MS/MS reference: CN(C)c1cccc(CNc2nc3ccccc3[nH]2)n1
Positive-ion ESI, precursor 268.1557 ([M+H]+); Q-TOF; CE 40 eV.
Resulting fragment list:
(94.066) 1000 C6H8N+
(106.066) 934 C7H8N+
(135.092) 655 C8H11N2+
(136.100) 444 C8H12N2+
(120.068) 255 C7H8N2+
(92.050) 93 C6H6N+
(77.039) 85 C6H5+
(79.055) 63
(93.057) 57 C6H7N+
(80.050) 55 C5H6N+
(108.081) 52
(119.061) 43 C7H7N2+
(133.064) 40 C7H7N3+
(268.156) 35 C15H18N5+
(208.087) 24 C13H10N3+
(91.042) 24 C6H5N+
(133.076) 23 C8H9N2+
(146.072) 22 C8H8N3+
(251.130) 21 C15H15N4+
